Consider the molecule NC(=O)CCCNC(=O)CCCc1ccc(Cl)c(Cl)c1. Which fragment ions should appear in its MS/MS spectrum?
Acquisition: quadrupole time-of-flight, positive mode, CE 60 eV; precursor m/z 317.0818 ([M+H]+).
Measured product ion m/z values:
69.0340|5
85.0765|5
86.0604|100
89.0388|2
123.0001|10
124.0079|3
158.9768|46
162.0231|12
